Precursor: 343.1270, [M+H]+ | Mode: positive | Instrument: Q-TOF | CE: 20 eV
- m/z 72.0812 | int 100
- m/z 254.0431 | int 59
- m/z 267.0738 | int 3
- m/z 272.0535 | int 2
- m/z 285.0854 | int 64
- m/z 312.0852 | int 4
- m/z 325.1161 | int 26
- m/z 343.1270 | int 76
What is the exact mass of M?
342.1191
Candidate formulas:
C16H17F3N2O3 (+1.7 ppm), C9H20FN6O5P (-5.7 ppm), C12H24Cl2N4O3 (-8.2 ppm); 74 CHNOPSFCl formulas within 10 ppm
What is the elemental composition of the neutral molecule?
C16H17F3N2O3
What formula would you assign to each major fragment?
285.0854 C13H12F3N2O2+; 254.0431 C12H7F3NO2+; 72.0812 C4H10N+
Annotation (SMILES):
Cc1oc(-c2cccc(C(F)(F)F)c2)nc1C(=O)N(C)C(C)CO
